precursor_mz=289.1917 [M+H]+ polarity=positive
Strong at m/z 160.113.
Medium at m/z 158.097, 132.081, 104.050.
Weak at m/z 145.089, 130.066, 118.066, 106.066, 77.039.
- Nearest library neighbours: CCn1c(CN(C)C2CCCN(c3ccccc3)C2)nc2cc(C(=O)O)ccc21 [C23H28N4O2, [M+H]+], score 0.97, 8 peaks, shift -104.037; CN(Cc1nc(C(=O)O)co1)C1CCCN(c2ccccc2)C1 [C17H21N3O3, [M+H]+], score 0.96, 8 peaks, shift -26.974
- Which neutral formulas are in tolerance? C10H24N8S (-0.1 ppm), C17H24N2O2 (+2.2 ppm), C15H29O3P (-3.5 ppm), C12H24F4N2O (+6.8 ppm); 10 CHNOPSFCl formulas within 10 ppm
- Deduce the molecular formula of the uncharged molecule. C17H24N2O2
- Predicted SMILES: CN(CC1(C(=O)O)CC1)C1CCCN(c2ccccc2)C1
- Instrument: Bruker timsTOF Pro 2
- Collision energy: 40 eV
- CCS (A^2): 167.4
